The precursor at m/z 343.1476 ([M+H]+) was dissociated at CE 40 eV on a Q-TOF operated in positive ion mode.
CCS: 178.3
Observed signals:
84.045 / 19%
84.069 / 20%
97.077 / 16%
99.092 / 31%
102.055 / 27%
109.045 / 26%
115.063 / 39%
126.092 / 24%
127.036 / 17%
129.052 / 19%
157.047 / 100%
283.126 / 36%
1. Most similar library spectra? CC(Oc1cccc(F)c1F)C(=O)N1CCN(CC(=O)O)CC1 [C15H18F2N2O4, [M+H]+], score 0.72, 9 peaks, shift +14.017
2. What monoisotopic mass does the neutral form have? 342.1391
3. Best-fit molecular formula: C16H20F2N2O4
4. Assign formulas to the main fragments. 283.126 C14H17F2N2O2+, 157.047 C8H7F2O+, 115.063 C5H9NO2+, 102.055 C4H8NO2+, 99.092 C5H11N2+
5. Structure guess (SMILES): CC(Oc1cccc(F)c1F)C(=O)N1CCN(CCC(=O)O)CC1
